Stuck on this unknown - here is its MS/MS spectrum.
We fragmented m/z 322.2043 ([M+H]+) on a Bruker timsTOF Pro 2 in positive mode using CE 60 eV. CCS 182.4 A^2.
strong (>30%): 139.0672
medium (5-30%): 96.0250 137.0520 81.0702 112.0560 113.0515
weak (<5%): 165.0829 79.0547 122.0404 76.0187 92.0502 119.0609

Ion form [M+H]+; neutral M computed as 322.2043 - 1.0073 = 321.1970.
With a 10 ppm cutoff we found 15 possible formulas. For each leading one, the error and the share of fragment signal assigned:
C15H31NO4S -1.1 ppm, 86%
C16H24FN5O +1.7 ppm, 100%
C13H25F2N5O2 -1.9 ppm, 16%
C14H29FN3O2P -3.5 ppm, 16%
C11H27N7O2S +7.3 ppm, 88%
m/z 113.0515 is explained by C16H24FN5O as C5H6FN2+; no subformula of C11H27N7O2S matches it.
Top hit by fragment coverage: C16H24FN5O [+1.7 ppm, RDBE 7]
So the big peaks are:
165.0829 C9H10FN2+, loss of C7H15N3O
139.0672 C7H8FN2+, loss of C9H17N3O
137.0520 C7H6FN2+, loss of C9H19N3O
122.0404 C7H5FN+, loss of C9H20N4O
113.0515 C5H6FN2+, loss of C11H19N3O
96.0250 C5H3FN+, loss of C11H22N4O
81.0702 C6H9+, loss of C10H16FN5O
79.0547 C6H7+, loss of C10H18FN5O
Annotated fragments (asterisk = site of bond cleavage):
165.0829 *CCN(CC*)c1ccc(F)cn1
113.0515 *N(*)c1ccc(F)cn1
96.0250 *c1ccc(F)cn1
81.0702 *CC1CCC(*)C1
What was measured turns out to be NCC1CCC(NC(=O)N2CCN(c3ccc(F)cn3)CC2)C1, i.e. C16H24FN5O.
